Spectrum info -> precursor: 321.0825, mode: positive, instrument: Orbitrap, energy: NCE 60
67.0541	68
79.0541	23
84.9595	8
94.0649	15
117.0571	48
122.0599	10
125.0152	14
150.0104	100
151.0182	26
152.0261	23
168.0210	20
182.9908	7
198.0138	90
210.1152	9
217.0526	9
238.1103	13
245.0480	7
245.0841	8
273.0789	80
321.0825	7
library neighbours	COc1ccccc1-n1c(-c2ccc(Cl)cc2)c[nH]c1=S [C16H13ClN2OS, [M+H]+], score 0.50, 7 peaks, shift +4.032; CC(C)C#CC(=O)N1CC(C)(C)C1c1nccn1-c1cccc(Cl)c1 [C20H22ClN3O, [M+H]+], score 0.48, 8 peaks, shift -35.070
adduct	[M+H]+
formula	C16H17ClN2OS
diagnostic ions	125.0152 = chlorobenzyl
smiles	c12c(nc(SC)n(-c3cccc(Cl)c3C)c1=O)CCCC2
